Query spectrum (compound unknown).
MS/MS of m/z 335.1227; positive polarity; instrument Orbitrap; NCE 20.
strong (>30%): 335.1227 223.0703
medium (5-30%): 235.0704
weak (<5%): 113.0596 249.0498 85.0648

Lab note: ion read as [M+H]+, so M = 335.1227 - 1.0073 = 334.1154 Da.
Accurate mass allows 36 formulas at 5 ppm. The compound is C17H19FN2O2S (+0.9 ppm, 9 rings plus double bonds).
Assigned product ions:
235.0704 C12H12FN2S+, loss of C5H8O2
223.0703 C11H12FN2S+, loss of C6H8O2
113.0596 C6H9O2+, loss of C11H11FN2S
The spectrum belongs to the C17H19FN2O2S compound Fc1ccc(Cc2sc(NC(=O)C3CCCOC3)nc2C)cc1.
